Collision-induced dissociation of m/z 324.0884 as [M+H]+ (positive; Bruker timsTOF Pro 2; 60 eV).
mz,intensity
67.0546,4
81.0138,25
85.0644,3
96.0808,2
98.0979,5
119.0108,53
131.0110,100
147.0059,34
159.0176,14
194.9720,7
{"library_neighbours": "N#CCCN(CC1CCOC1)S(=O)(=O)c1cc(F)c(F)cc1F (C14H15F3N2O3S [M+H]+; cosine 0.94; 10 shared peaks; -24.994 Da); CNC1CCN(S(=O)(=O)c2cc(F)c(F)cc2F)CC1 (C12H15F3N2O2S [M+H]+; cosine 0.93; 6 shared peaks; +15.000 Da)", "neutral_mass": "323.0803", "formula": "C13H16F3NO3S", "precursor_ion": "C13H17F3NO3S+", "fragments": "194.9720 C6H2F3O2S+; 131.0110 C6H2F3+; 98.0979 C6H12N+", "smiles": "CCN(CC1CCOC1)S(=O)(=O)c1cc(F)c(F)cc1F"}
